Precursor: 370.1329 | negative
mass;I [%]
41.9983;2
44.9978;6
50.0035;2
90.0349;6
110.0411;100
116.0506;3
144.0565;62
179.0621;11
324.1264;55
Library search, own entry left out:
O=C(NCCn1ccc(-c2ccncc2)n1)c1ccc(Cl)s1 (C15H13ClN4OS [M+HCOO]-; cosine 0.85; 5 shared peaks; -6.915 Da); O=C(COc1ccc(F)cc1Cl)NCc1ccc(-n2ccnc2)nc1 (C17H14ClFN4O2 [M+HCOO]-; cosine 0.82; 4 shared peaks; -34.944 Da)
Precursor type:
[M+HCOO]-
What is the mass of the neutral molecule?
325.1339
Top-ranked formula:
C17H16FN5O
Which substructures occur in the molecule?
urea, benzene ring, pyridine, pyrazole, aryl fluoride
Structure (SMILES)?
O=C(NCCn1ccc(-c2ccccn2)n1)Nc1ccc(F)cc1
MS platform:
Orbitrap ID-X, MSn scans merged into one pseudo-MS2
Collision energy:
NCE 15/20/40/60 merged
